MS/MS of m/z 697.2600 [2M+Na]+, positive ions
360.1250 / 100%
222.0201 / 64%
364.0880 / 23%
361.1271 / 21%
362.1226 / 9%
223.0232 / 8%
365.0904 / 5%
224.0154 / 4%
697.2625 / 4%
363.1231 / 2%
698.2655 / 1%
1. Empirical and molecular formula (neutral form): C17H23NO4S
2. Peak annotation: 360.1250 C17H23NNaO4S+, 222.0201 C8H9NNaO3S+
3. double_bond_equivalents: 7
4. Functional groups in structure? methoxy, sulfonamide, benzene ring
5. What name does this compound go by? 1-cyclopropyl-2-(2-methoxybenzenesulfonyl)-7-oxa-2-azaspiro[3.5]nonane
6. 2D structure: c1cccc(OC)c1S(=O)(=O)N1CC2(CCOCC2)C1C1CC1
7. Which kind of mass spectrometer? Bruker timsTOF Pro 2
8. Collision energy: 20/40/60 eV combined
9. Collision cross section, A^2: 258.9
